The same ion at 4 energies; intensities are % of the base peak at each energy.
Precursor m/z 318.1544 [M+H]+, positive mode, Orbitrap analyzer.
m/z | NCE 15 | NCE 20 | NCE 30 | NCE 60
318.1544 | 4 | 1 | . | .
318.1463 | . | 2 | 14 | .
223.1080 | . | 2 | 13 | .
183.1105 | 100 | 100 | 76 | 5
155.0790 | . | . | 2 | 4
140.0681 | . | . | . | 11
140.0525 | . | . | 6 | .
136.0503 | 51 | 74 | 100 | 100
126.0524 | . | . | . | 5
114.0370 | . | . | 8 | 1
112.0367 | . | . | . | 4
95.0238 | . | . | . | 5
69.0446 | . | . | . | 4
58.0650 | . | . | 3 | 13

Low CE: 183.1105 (C7H14F3N2+) most intense. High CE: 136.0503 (C6H6N3O+) most intense.
Fragments: 183.1105 C7H14F3N2+, 140.0681 C5H9F3N+, 136.0503 C6H6N3O+, 58.0650 C3H8N+
Formula: C13H18F3N5O
Smiles: Cc1nccc(NC(=O)N2CCCN(CC(F)(F)F)CC2)n1
